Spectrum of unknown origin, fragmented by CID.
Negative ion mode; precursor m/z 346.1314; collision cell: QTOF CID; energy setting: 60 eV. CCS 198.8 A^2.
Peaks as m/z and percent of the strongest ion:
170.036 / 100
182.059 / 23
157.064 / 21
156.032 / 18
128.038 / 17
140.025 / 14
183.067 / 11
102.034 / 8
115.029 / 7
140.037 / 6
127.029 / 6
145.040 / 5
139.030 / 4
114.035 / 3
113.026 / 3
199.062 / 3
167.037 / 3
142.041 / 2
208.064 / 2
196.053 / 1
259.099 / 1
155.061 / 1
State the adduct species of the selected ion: [M-H]-. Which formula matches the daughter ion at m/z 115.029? C7H3N2-. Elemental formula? C19H17N5O2. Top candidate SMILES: COc1ccc(Cc2noc(-c3ccc(-c4nnc(C)[nH]4)cc3)n2)cc1.
